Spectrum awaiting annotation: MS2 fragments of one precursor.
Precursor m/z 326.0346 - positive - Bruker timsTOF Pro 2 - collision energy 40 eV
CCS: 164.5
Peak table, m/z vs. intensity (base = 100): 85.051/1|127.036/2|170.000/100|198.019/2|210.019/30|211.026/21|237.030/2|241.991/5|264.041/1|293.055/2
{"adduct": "[M+H]+", "formula": "C12H9F2N5S2", "smiles": "Nc1nnc(SCc2nc(-c3c(F)cccc3F)cs2)[nH]1"}
